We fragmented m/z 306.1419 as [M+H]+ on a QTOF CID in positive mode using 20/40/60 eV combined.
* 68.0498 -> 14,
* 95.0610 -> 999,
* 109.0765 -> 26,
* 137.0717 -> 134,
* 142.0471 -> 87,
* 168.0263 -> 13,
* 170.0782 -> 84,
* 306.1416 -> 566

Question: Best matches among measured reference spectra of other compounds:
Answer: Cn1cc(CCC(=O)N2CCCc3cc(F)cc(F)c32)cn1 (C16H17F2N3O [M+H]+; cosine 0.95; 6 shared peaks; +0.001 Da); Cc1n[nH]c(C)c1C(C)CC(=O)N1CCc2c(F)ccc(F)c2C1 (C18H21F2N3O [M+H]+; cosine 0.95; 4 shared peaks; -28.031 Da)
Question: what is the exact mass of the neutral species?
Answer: 305.1340
Question: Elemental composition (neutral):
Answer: C16H17F2N3O
Question: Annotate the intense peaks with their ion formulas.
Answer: 170.0782 C9H10F2N+, 142.0471 C7H6F2N+, 137.0717 C7H9N2O+
Question: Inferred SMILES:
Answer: Cn1cc(CCC(=O)N2CCCc3c(F)ccc(F)c32)cn1
